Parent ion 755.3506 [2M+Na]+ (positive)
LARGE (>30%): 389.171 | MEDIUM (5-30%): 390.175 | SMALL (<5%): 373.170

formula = C19H22N6O2
instrument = Bruker timsTOF Pro 2
collision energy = stepped 20/40/60 eV
ccs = 264.6
